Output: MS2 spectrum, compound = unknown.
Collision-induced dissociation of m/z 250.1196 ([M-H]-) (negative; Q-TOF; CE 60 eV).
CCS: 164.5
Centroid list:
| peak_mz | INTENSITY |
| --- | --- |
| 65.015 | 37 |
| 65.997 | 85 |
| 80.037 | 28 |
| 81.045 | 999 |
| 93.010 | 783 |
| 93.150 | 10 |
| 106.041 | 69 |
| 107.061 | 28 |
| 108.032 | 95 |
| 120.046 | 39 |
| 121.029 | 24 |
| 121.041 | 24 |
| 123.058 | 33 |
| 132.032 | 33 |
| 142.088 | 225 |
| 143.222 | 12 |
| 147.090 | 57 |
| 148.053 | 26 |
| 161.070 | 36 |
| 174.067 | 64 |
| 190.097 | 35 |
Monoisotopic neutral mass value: 251.1270. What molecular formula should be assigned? C12H17N3O3. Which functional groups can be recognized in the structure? carboxylic acid, amide, piperidine, pyrazole. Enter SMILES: Cc1[nH]ncc1C(=O)N1CCC(C(=O)O)CC1C. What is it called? rac-(2R,4R)-2-methyl-1-(5-methyl-1H-pyrazole-4-carbonyl)piperidine-4-carboxylic acid.
